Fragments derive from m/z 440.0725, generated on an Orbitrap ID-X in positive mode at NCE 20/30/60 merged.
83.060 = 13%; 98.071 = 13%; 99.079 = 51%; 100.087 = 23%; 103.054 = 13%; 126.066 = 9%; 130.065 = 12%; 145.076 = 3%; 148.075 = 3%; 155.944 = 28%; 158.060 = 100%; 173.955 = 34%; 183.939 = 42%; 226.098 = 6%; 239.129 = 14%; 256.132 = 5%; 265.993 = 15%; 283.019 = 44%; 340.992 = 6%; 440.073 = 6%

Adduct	[M+H]+
Formula	C20H18BrN5O2
Precursor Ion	C20H19BrN5O2+
Fragments	283.019 C10H12BrN4O+; 239.129 C14H15N4+; 183.939 C6H3BrNO+; 155.944 C5H3BrN+; 130.065 C9H8N+; 100.087 C4H10N3+; 99.079 C4H9N3+; 98.071 C4H8N3+
Name	5-BROMO-N-METHYL-N-{2-[5-(5-METHYL-1H-INDOL-2-YL)-1,2,4-OXADIAZOL-3-YL]ETHYL}PYRIDINE-3-CARBOXAMIDE
Smiles	Cc1ccc2[nH]c(-c3nc(CCN(C)C(=O)c4cncc(Br)c4)no3)cc2c1
